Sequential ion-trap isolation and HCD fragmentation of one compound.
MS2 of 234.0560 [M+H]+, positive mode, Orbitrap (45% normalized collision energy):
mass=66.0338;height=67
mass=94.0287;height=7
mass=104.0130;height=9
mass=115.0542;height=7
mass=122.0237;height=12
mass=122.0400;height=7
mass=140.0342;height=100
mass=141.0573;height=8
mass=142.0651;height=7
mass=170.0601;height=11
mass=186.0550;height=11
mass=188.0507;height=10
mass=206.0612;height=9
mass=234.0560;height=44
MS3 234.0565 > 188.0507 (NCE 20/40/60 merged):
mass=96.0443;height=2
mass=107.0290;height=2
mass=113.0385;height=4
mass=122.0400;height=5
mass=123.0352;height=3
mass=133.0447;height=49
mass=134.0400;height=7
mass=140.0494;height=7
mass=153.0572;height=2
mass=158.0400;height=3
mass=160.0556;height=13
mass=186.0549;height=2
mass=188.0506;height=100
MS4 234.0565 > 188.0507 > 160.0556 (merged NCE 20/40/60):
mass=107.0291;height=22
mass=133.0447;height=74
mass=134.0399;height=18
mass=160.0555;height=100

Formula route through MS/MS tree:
C12H9FNO3+ -(CH2O2)-> C11H7FNO+ -(CO)-> C10H7FN+
1. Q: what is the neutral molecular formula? C12H8FNO3
2. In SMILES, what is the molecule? O=C(O)c1ccnc(Oc2ccccc2F)c1
3. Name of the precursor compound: 4-pyridinecarboxylic acid,2-(2-fluorophenoxy)-
